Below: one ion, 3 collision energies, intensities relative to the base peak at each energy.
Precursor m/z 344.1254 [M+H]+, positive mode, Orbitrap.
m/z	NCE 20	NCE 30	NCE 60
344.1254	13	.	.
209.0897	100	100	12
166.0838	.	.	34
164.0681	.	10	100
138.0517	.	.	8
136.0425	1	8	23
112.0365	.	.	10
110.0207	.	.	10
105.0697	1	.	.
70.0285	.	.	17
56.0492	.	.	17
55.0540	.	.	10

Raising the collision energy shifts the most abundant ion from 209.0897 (C8H12F3N2O+) to 164.0681 (C7H9F3N+).
Which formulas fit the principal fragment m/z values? 209.0897 C8H12F3N2O+; 166.0838 C7H11F3N+; 164.0681 C7H9F3N+; 136.0425 C4H10NO2S+; 70.0285 C3H4NO+; 56.0492 C3H6N+; 55.0540 C4H7+. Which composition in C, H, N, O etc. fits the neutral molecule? C12H20F3N3O3S. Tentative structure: O=C(NCC1CCN(CC(F)(F)F)C1)N1CCS(=O)(=O)CC1.
